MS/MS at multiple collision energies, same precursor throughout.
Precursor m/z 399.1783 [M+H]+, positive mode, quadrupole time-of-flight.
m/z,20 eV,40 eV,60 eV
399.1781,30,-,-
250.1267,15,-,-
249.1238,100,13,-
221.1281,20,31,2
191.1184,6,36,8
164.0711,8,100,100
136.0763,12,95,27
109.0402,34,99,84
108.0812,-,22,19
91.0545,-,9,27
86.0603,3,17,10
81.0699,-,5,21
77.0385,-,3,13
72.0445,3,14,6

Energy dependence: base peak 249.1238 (C13H17N2O3+) at low CE -> 164.0711 (C9H10NO2+) at high CE.
Question: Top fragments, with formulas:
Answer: 249.1238 C13H17N2O3+, 221.1281 C12H17N2O2+, 191.1184 C11H15N2O+, 164.0711 C9H10NO2+, 136.0763 C8H10NO+, 109.0402 C5H5N2O+, 108.0812 C7H10N+, 86.0603 C4H8NO+
Question: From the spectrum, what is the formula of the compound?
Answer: C19H22N6O4
Question: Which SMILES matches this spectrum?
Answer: C1(c2noc(-c3cnn(C)c3)n2)COCCN1C(=O)c1noc2c1CCCCC2
